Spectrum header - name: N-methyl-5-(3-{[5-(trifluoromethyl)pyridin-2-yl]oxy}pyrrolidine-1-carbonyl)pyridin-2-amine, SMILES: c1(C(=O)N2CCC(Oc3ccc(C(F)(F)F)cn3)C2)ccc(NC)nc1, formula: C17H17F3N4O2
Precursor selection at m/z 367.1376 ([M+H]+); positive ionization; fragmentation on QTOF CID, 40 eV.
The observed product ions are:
30-100%:
135.0556
5-30%:
80.0501, 107.0605
CCS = 185.4
